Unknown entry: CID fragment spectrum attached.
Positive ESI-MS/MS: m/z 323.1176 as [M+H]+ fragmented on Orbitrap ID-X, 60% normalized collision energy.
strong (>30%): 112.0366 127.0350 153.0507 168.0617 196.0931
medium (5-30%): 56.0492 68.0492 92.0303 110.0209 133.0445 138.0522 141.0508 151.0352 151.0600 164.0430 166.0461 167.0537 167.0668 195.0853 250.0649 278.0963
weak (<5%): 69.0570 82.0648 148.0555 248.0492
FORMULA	C14H15F5N2O
SMILES	NC1CCC(c2cccc(F)c2F)CN(CC(F)(F)F)C1=O
